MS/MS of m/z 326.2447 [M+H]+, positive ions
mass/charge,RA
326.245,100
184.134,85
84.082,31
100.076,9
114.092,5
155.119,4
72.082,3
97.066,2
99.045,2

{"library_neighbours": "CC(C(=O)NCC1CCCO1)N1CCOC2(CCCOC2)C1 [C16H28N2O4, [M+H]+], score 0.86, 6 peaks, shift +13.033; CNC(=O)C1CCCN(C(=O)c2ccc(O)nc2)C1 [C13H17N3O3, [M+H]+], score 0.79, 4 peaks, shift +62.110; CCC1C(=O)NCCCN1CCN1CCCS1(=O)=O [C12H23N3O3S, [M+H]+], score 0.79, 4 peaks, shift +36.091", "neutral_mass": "325.2365", "formula": "C17H31N3O3", "fragments": "184.134 C10H18NO2+, 155.119 C8H15N2O+, 114.092 C6H12NO+, 100.076 C5H10NO+, 84.082 C5H10N+", "diagnostic_ions": "100.076 = methylene-morpholinium", "rdbe": "4", "groups": "amide; tertiary amine; piperazine; morpholine", "smiles": "CC1CN(CCC(=O)N2CCN(C)CC2)CC2(CCCOC2)O1", "instrument": "Bruker timsTOF Pro 2", "collision_energy": "20/40/60 eV combined", "ccs": "181.2"}
